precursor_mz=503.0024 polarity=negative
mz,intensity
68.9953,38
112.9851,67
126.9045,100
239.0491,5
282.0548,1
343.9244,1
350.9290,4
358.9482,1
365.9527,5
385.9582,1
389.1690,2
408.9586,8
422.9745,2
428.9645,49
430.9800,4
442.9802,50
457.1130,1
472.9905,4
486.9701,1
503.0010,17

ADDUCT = [M-H]-
NEUTRAL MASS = 504.0106
FORMULA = C17H15F2IN4O4
FRAGMENTS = 472.9905 C16H12F2IN4O3-; 442.9802 C15H10F2IN4O2-; 430.9800 C17H9FIN4O-; 428.9645 C17H7FIN4O-; 126.9045 I-
NEUTRAL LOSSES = CH2O (formaldehyde) to 472.9905
CLASS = Pyrido2,3-dpyrimidines
SMILES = Cn1c(=O)c(F)c(Nc2ccc(I)cc2F)c2c(=O)n(CC(O)CO)cnc21
INSTRUMENT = Orbitrap ID-X
COLLISION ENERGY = stepped or merged NCE 20/30/60
